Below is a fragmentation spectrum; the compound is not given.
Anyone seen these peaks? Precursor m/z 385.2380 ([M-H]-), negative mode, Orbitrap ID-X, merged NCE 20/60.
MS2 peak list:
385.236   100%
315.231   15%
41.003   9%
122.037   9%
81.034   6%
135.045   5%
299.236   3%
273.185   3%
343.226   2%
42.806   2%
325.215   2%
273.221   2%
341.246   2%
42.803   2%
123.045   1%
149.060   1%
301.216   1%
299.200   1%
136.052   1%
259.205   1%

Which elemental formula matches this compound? C24H34O4
Molecular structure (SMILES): Oc1cc(O)cc(CCCCCCCCCCCCc2cc(O)cc(O)c2)c1
So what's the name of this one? 5-[12-(3,5-Dihydroxyphenyl)dodecyl]benzene-1,3-diol
